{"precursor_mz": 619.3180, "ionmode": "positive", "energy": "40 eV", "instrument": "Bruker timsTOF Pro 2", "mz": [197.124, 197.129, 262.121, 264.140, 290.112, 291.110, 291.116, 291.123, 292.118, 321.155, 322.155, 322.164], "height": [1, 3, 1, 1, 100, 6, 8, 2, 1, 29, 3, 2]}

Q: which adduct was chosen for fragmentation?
[2M+Na]+
Exact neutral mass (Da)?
298.1641
Which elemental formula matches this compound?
C13H22N4O4
Deduce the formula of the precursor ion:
C26H44N8NaO8+
Assign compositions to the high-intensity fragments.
290.112 C12H17N3NaO4+
Suggested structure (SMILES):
CNC(=O)NC(=O)CN1CCCC1C(=O)N1CCOCC1
